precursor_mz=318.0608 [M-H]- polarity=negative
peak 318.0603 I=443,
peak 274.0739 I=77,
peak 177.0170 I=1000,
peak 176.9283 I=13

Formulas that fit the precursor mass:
C16H14FNO3S (+0.7 ppm), C16H12ClF2N3 (-2.2 ppm), C11H21Cl2FNO2P (+3.1 ppm), C7H19FN5O2PS2 (-6.6 ppm), C8H19ClFN5OS2 (-7.2 ppm); 67 CHNOPSFCl formulas within 10 ppm
Molecular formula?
C16H14FNO3S
Parent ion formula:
C16H13FNO3S-
What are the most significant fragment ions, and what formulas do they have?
177.0170 C10H6FS-
Sum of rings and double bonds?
10
What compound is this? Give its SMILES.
O=C(O)C1CCN(C(=O)c2ccc(-c3ccc(F)cc3)s2)C1
Instrument:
Bruker timsTOF Pro 2
Collision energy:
20 eV
CCS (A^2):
190.3
